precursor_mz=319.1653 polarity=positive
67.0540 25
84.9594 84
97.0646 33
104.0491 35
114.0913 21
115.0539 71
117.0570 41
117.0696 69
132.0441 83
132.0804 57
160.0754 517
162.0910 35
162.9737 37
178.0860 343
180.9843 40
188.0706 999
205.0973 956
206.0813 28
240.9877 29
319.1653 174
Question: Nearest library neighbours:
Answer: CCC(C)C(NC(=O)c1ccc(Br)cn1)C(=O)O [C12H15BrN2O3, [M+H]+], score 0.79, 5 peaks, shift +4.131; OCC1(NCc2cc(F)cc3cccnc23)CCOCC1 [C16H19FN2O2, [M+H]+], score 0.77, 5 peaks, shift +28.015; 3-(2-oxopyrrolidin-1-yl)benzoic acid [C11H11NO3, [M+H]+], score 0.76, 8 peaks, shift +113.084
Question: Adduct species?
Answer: [M+H]+
Question: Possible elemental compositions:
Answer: C17H22N2O4 (+0.2 ppm), C14H26ClF3O2 (+2.1 ppm), C13H26F3O3P (+2.7 ppm), C11H23N6O3P (+3.5 ppm), C18H18N6 (-4.0 ppm); 18 CHNOPSFCl formulas within 5 ppm
Question: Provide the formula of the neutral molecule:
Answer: C17H22N2O4
Question: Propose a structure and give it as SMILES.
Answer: O=C(NC1(CO)CCOCC1)c1cccc(N2CCCC2=O)c1
Question: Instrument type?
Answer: Orbitrap ID-X
Question: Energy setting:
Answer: merged NCE 15/20/60
